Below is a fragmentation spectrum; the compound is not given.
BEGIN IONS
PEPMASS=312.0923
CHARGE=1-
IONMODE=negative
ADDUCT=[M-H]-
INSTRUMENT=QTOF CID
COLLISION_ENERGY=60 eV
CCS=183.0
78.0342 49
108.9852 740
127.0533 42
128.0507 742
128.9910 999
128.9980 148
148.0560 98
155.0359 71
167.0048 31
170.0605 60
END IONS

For [M-H]- the neutral molecule weighs 312.0923 + 1.0073 = 313.0996.
Formula: C14H17ClFN3O2, +0.8 ppm, RDBE 7 (one of 44 candidates at 10 ppm).
Top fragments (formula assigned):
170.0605 C11H8NO-, loss of C3H8ClFN2O
148.0560 C9H7FN-, loss of C5H9ClN2O2
128.9910 C6H3ClF-, loss of C8H13N3O2
128.0507 C9H6N-, loss of C5H10ClFN2O2
108.9852 C6H2Cl-, loss of C8H14FN3O2
Structure: CNC(=O)NCCC(=O)NC1CC1c1ccc(Cl)c(F)c1 (C14H17ClFN3O2).
